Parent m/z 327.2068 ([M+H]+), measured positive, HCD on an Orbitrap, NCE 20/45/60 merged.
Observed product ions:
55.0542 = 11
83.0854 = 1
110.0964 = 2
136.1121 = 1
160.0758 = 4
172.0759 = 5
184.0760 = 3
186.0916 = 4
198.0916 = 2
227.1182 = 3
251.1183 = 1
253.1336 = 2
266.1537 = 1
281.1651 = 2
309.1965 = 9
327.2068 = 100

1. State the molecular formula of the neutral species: C20H26N2O2
2. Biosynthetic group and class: Alkaloids / Tryptophan alkaloids
3. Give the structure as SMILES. CCC1CN2CCC1CC2C(O)c1ccnc2ccc(OC)cc12
4. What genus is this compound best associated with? Cinchona
